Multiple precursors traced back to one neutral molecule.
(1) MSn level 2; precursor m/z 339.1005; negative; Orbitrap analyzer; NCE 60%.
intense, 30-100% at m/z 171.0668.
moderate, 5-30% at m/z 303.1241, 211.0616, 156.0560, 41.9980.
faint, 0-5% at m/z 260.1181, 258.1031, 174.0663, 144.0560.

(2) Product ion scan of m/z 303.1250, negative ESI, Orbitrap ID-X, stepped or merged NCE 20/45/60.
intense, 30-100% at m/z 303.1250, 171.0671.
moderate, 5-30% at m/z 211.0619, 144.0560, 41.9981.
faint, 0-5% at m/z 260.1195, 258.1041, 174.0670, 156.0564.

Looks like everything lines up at 304.1311 from 339.1005 as [M+Cl]-; 304.1323 from 303.1250 as [M-H]- neutral.
FORMULA	C18H16N4O
FRAGMENTS	from the [M+Cl]- precursor, 303.1241 C18H15N4O-, 211.0616 C11H7N4O-, 171.0668 C9H7N4-, 156.0560 C9H6N3-, 41.9980 CNO-
SMILES	n1cccc(-c2ncc(NC(=O)CCc3ccccc3)cn2)c1
NAME	3-PHENYL-N-[2-(PYRIDIN-3-YL)PYRIMIDIN-5-YL]PROPANAMIDE
